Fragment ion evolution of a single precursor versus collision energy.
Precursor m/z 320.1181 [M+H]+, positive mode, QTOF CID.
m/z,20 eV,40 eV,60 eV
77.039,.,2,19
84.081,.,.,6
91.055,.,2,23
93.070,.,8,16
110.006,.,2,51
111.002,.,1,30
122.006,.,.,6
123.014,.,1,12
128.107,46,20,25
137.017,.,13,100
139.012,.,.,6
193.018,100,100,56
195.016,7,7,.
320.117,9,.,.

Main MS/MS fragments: 193.018 C7H5N4OS+; 128.107 C7H14NO+; 93.070 C7H9+; 91.055 C7H7+; 77.039 C6H5+. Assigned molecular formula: C14H17N5O2S. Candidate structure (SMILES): O=C(Nc1c[nH]nc1-c1nccs1)N1C2CCC1CC(O)C2.
